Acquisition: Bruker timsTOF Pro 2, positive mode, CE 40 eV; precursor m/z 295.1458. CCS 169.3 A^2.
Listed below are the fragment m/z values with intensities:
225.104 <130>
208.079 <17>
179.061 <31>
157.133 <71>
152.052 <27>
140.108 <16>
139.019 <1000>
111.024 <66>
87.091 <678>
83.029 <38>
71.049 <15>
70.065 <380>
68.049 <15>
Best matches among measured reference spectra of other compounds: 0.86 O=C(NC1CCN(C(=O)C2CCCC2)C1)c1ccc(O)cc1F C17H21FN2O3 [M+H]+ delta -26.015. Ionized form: [M+H]+. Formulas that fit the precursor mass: C8H19FN8OS (-0.5 ppm), C15H19FN2O3 (+1.9 ppm), C13H24FO4P (-3.7 ppm), C10H22N4O4S (+8.0 ppm); 25 CHNOPSFCl formulas within 10 ppm. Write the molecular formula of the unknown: C15H19FN2O3. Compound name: 5-fluoro-2-hydroxy-N-[1-(2-methylpropanoyl)pyrrolidin-3-yl]benzamide. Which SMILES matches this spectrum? CC(C)C(=O)N1CCC(NC(=O)c2cc(F)ccc2O)C1.
